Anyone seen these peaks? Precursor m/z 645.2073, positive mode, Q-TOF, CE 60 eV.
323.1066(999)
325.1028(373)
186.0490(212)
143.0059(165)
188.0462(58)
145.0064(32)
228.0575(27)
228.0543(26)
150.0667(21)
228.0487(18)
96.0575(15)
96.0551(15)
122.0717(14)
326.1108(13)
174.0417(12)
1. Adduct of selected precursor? [2M+H]+
2. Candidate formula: C15H16ClFN4O
3. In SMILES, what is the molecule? CN(Cc1cc(Cl)ccc1F)C(=O)C1CCc2nncn2C1
